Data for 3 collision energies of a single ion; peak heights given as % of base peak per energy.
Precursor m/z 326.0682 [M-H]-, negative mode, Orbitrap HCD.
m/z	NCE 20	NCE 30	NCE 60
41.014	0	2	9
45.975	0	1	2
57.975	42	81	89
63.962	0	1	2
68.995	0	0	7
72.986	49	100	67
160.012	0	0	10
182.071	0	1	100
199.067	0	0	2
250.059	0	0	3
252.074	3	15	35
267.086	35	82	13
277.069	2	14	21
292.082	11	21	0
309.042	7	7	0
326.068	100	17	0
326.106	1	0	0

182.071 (C11H8N3-) becomes the base peak at high energy, while 326.068 (C13H11F3N5S-) holds that role at low energy.
Fragment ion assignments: 267.086 C12H10F3N4-; 252.074 C12H9F3N3-; 182.071 C11H8N3-; 160.012 C5HF3N3-; 72.986 CHN2S-; 57.975 CNS-
What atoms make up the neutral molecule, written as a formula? C13H12F3N5S
Suggested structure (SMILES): c1cc(C)cc(-c2cc(C(F)(F)F)nc(NNC(N)=S)n2)c1
